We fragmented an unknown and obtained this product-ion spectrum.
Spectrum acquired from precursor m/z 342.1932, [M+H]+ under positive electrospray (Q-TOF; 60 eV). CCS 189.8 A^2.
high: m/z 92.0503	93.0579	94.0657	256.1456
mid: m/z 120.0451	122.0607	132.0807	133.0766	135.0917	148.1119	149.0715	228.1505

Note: [M+H]+ assumed; M = 342.1932 - 1.0073 = 341.1859 Da.
Of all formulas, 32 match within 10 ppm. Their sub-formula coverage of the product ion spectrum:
C9H25FN9O2P +1.9 ppm, 72%
C18H23N5O2 +2.2 ppm, 100%
C13H24ClN9 +4.7 ppm, 100%
C13H21F2N9 -8.4 ppm, 93%
C16H22F3N5 +9.4 ppm, 93%
Fragment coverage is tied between C18H23N5O2 and C13H24ClN9; the assignment is C18H23N5O2 (+2.2 ppm, RDBE 10).
Explaining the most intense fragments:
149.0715 C8H9N2O+, loss of C10H15N3O
122.0607 C7H8NO+, loss of C11H16N4O
94.0657 C6H8N+, loss of C12H16N4O2
93.0579 C6H7N+, loss of C12H17N4O2
92.0503 C6H6N+, loss of C12H18N4O2
The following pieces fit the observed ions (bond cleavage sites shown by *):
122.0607 *C(=O)c1ccnc(C)c1
94.0657 *c1ccnc(C)c1
93.0579 *c1ccnc(C)c1
92.0503 *c1ccnc(C)c1
The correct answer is 4-[(3R,4R)-3-cyclopropyl-4-[3-(methoxymethyl)-1H-1,2,4-triazol-5-yl]pyrrolidine-1-carbonyl]-2-methylpyridine, C18H23N5O2, SMILES n1[nH]c(C2CN(C(=O)c3ccnc(C)c3)CC2C2CC2)nc1COC.
